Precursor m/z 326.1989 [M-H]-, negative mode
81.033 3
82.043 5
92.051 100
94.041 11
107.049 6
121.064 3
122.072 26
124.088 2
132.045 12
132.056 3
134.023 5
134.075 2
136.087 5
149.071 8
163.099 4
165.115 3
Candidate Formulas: C18H25N5O (+0.8 ppm), C12H30ClN5O3 (+7.5 ppm), C11H30N5O4P (+8.1 ppm); 19 CHNOPSFCl formulas within 10 ppm
Formula: C18H25N5O
Fragments: 132.045 C8H6NO-; 122.072 C6H8N3-; 92.051 C6H6N-
Groups: amide; tertiary amine; benzene ring; piperidine
Smiles: CC(C)n1cnnc1C1CCCN(CC(=O)Nc2ccccc2)C1
Name: N-phenyl-2-{3-[4-(propan-2-yl)-4H-1,2,4-triazol-3-yl]piperidin-1-yl}acetamide
Instrument: Bruker timsTOF Pro 2
Collision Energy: 60 eV
Ccs: 190.9
